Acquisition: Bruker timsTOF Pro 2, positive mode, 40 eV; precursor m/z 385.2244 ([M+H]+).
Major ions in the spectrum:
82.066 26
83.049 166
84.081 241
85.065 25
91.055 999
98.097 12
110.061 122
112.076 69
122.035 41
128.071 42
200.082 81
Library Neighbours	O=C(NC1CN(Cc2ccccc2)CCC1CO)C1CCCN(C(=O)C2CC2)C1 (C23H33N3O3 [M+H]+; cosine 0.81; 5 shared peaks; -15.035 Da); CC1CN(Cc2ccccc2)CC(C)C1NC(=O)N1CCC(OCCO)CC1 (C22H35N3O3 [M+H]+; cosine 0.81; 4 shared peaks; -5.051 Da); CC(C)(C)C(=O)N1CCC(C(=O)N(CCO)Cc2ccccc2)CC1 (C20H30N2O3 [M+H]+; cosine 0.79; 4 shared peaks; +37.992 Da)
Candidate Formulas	C21H28N4O3 (+2.6 ppm), C19H30F2N4S (+3.1 ppm), C16H34F2N4S2 (-5.7 ppm), C16H37ClN4S2 (+6.0 ppm), C18H38ClO4P (-6.5 ppm); 57 CHNOPSFCl formulas within 10 ppm
Formula	C21H28N4O3
Fragments	200.082 C11H10N3O+; 110.061 C6H8NO+; 91.055 C7H7+; 84.081 C5H10N+; 83.049 C5H7O+
Groups	urea; benzene ring; piperidine; pyrazole
Name	N-(1-benzyl-1H-pyrazol-4-yl)-4-[(oxolan-3-yl)methoxy]piperidine-1-carboxamide
Smiles	O=C(Nc1cnn(Cc2ccccc2)c1)N1CCC(OCC2CCOC2)CC1
